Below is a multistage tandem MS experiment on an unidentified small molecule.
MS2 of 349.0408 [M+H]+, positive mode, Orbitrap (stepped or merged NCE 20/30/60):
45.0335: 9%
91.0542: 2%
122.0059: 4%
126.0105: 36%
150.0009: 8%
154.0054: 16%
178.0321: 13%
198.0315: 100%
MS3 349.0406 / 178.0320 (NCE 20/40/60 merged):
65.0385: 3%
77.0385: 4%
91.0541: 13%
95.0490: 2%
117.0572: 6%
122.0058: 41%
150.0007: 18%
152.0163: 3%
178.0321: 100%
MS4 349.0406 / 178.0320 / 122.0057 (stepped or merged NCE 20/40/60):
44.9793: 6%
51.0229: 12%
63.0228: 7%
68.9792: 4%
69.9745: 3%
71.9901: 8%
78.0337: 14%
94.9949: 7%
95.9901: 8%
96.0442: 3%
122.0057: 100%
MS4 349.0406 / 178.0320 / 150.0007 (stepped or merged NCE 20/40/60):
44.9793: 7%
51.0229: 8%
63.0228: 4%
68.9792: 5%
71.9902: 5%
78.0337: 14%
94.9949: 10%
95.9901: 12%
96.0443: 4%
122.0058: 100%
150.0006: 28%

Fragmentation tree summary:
C16H14ClN2O3S+, minus C7H6ClNO2 gives C9H8NOS+, minus C3H4O gives C6H4NS+
C16H14ClN2O3S+, minus C7H6ClNO2 gives C9H8NOS+, minus C2H4 gives C7H4NOS+
Deduce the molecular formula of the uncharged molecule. C16H13ClN2O3S. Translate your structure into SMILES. c1cccc2nc(SCCOC(=O)Nc3ccc(Cl)cc3)oc12. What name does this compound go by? 2-(1,3-benzoxazol-2-ylsulfanyl)ethyl 4-chlorophenylcarbamate.
